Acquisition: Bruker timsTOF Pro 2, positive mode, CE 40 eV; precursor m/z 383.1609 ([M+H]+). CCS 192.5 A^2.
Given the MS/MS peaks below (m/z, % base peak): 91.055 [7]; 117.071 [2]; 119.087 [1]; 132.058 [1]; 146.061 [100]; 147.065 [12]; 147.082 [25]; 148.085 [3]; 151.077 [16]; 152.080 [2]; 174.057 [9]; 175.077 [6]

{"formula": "C21H22N2O5", "smiles": "COc1cccc(C(C)(CC(=O)O)NC(=O)CN2Cc3ccccc3C2=O)c1"}
